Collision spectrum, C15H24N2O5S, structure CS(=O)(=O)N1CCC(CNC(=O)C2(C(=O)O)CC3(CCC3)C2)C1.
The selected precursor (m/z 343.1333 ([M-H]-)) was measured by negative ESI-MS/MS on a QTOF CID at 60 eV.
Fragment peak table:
```
[138.0926,100]
[93.9969,53]
[221.1669,37]
[78.9866,33]
[63.9632,20]
[78.9737,19]
[110.0611,14]
[153.1035,10]
[219.1497,8]
[193.1357,6]
```
Ion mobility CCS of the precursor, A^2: 178.9
